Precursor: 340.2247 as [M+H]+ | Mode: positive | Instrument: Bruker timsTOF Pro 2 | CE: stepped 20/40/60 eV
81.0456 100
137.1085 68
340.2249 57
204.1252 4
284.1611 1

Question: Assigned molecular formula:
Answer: C18H25N7
Question: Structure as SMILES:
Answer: CC(C)(C)n1cc(CN2CCC(Nc3ccc4nccn4n3)C2)cn1
Question: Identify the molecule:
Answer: 1-[(1-tert-butyl-1H-pyrazol-4-yl)methyl]-N-{imidazo[1,2-b]pyridazin-6-yl}pyrrolidin-3-amine
